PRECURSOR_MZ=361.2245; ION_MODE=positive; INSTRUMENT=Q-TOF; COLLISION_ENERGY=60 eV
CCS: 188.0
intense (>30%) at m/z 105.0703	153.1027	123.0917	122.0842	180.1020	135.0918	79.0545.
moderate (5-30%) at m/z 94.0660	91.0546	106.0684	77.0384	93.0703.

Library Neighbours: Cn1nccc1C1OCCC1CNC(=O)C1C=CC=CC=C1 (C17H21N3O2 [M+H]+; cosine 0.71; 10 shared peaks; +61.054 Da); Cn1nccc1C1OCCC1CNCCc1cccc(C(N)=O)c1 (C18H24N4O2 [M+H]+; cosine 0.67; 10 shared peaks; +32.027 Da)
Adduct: [M+H]+
Neutral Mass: 360.2161
Formula: C19H28N4O3
Fragments: 153.1027 C8H13N2O+, 123.0917 C7H11N2+, 105.0703 C8H9+
Smiles: C1(CNC(=O)N2CC3CC4CC3C2C4OC)CCOC1c1ccnn1C
